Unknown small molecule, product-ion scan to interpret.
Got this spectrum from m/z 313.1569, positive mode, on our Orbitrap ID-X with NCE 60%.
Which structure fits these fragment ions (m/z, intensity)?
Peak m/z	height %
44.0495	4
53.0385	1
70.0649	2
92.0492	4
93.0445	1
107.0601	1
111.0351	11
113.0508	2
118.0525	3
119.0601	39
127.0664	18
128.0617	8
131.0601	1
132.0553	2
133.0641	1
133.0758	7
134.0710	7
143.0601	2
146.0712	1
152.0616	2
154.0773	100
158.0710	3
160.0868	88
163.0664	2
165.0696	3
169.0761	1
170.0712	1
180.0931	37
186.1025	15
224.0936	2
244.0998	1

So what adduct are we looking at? [M+H]+
Formula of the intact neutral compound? C16H17FN6
Elucidated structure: Cc1ncnc(N2CCN(c3nc4ccccc4[nH]3)CC2)c1F
